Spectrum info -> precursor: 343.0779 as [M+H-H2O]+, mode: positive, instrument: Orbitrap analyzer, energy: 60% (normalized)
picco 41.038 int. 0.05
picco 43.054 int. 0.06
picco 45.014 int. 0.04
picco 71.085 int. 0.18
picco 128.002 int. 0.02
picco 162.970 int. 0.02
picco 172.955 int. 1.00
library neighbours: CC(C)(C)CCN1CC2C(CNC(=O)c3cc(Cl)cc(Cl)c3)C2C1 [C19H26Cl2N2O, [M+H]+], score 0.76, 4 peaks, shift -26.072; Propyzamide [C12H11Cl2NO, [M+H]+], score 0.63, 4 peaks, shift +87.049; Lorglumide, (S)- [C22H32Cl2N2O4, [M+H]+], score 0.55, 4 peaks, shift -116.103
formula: C14H19BCl2N2O4
fragments: 172.955 C7H3Cl2O+, 71.085 C5H11+, 45.014 BH2O2+, 43.054 C3H7+, 41.038 C3H5+
groups: amide; benzene ring; aryl chloride
smiles: CC(C)CC(NC(=O)CNC(=O)c1cc(Cl)ccc1Cl)B(O)O
name: Ixazomib
